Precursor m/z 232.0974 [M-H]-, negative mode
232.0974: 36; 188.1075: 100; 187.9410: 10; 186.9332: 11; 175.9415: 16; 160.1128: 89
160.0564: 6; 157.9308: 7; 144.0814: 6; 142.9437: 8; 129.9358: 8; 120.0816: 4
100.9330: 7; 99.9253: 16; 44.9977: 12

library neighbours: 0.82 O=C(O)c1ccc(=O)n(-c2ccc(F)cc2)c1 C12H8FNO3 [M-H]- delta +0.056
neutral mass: 233.1052
formula: C13H15NO3
fragments: 188.1075 C12H14NO-; 160.1128 C11H14N-; 44.9977 CHO2-
neutral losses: CO2 (carbon dioxide) to 188.1075
name: 1-(3,4-dimethylphenyl)-2-oxopyrrolidine-3-carboxylic acid
smiles: Cc1ccc(N2CCC(C(=O)O)C2=O)cc1C
instrument: Orbitrap ID-X, MSn scans merged into one pseudo-MS2
collision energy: NCE 20/30/40/60 merged
